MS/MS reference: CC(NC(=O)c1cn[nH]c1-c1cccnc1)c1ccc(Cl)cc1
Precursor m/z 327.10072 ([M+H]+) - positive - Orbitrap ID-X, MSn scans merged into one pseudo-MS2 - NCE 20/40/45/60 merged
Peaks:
>30%:
103.05407	139.03087	172.05046	189.07703	327.10035
5-30%:
51.02291	63.02284	89.03845	91.05405	95.04906	105.04461	116.04933	117.05711	118.06494	146.07114	174.06619
